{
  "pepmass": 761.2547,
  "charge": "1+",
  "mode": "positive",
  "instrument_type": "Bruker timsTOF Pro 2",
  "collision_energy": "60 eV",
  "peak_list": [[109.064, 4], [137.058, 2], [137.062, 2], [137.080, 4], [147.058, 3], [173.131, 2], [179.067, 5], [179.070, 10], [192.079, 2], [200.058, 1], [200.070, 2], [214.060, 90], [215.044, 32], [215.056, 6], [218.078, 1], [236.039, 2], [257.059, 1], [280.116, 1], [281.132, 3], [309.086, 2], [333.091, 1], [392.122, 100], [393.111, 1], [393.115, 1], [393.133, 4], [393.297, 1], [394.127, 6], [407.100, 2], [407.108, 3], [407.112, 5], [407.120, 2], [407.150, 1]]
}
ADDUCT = [2M+Na]+
FORMULA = C19H19N3O5
SMILES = COc1ccc(C(CC(=O)O)NC(=O)Cn2c(=O)[nH]c3ccccc32)cc1
